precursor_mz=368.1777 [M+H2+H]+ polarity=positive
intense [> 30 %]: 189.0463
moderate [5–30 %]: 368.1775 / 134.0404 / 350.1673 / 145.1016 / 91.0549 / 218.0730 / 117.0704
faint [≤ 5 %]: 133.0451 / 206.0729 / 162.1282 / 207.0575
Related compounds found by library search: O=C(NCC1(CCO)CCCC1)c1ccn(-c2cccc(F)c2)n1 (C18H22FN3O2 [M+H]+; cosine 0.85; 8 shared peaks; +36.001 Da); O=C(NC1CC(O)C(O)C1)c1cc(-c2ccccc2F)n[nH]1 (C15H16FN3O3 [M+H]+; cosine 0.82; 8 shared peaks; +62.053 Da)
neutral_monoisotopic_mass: 365.1540
Which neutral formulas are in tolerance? C14H20FN9S (+0.4 ppm), C12H22F2N7O2P (+1.9 ppm), C13H27N5O3S2 (-2.1 ppm), C21H20FN3O2 (+2.2 ppm), C16H26F2NO4P (-5.4 ppm); 71 CHNOPSFCl formulas within 10 ppm
What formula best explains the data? C21H20FN3O2
2D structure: [nH]1nc(C(=O)NCC2CCOC2c2ccccc2)cc1-c1ccc(F)cc1
Instrument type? Bruker timsTOF Pro 2
Which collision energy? stepped 20/40/60 eV
Collision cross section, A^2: 192.8
